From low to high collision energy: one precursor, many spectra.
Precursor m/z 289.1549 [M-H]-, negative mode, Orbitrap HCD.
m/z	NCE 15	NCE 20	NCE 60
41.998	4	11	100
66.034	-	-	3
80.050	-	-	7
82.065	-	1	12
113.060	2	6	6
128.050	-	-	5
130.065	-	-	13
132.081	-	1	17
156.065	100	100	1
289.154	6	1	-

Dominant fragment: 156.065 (C7H10NO3-) at low energy, 41.998 (CNO-) at high energy.
1. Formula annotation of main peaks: 156.065 C7H10NO3-; 132.081 C9H10N-; 130.065 C9H8N-; 82.065 C5H8N-; 41.998 CNO-
2. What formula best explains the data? C16H22N2O3
3. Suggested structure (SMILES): c12ccccc1CCCN2C(=O)NC(C(=O)O)C(C)CC
